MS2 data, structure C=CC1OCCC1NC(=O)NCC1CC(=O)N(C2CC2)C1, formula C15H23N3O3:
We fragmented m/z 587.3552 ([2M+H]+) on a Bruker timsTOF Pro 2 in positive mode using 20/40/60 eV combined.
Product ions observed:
major (over 30%)	294.182
moderate (5 to 30%)	114.091 155.118 181.097
minor (up to 5%)	72.081 96.082
Ion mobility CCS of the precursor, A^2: 229.5
